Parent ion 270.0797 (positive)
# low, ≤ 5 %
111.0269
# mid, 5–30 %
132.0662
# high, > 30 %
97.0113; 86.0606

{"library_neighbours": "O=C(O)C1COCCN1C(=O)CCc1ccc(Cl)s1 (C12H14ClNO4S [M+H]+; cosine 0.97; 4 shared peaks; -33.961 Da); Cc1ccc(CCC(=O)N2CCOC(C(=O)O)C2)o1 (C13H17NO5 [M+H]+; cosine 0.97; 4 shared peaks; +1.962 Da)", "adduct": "[M+H]+", "formula": "C12H15NO4S", "groups": "carboxylic acid, amide, morpholine, thiophene", "name": "4-[3-(thiophen-2-yl)propanoyl]morpholine-2-carboxylic acid", "smiles": "O=C(O)C1CN(C(=O)CCc2cccs2)CCO1", "instrument": "Bruker timsTOF Pro 2", "collision_energy": "40 eV", "ccs": "154.2"}
